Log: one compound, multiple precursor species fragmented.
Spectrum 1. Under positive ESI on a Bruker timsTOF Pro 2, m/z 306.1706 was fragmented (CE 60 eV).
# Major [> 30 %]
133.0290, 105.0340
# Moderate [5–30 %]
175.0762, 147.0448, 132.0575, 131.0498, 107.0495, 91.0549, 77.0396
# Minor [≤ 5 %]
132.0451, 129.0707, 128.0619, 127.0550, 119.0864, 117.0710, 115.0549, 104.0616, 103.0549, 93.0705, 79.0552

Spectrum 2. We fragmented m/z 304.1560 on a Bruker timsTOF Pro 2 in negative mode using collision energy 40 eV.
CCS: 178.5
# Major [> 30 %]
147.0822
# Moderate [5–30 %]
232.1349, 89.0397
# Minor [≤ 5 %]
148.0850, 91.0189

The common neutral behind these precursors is 305.1633 from 306.1706 as [M+H]+; 305.1633 from 304.1560 as [M-H]-.
{"formula": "C17H23NO4", "fragments": "from the [M+H]+ precursor, 175.0762 C11H11O2+, 133.0290 C8H5O2+, 105.0340 C7H5O+, 91.0549 C7H7+, 77.0396 C6H5+", "smiles": "CC(C)N(CCC(=O)O)C(=O)c1cccc2c1OC(C)(C)C2"}
